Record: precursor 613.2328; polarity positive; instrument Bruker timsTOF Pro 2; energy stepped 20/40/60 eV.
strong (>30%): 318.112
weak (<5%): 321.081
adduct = [2M+Na]+
formula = C15H18FNO4
fragments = 318.112 C15H18FNNaO4+
